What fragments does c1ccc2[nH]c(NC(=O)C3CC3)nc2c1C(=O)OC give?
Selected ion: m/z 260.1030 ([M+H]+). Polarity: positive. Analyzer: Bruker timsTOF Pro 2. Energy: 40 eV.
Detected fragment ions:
160.051,100 "C8H6N3O+"
132.056,16 "C7H6N3+"
105.045,10
228.076,4 "C12H10N3O2+"
69.034,3 "C4H5O+"
